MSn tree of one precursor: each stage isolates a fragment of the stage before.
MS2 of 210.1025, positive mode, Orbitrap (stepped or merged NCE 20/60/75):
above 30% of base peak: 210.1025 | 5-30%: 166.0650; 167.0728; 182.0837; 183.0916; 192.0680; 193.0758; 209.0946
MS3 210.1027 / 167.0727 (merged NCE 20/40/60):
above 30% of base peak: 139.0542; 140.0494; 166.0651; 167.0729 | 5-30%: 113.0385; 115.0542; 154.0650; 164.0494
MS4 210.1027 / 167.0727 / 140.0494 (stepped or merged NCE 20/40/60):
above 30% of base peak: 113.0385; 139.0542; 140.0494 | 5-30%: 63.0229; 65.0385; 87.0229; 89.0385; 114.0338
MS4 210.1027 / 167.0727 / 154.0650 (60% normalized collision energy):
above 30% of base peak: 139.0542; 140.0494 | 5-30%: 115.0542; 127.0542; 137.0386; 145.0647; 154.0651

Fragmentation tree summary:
C13H12N3+, minus CH3N2 gives C12H9N+, minus C2H3 gives C10H6N+
C13H12N3+, minus CH3N2 gives C12H9N+, minus CH gives C11H8N+
adduct: [M+H]+
formula: C13H11N3
smiles: Nc1ccc2cc3ccc(N)cc3nc2c1
name: Proflavine
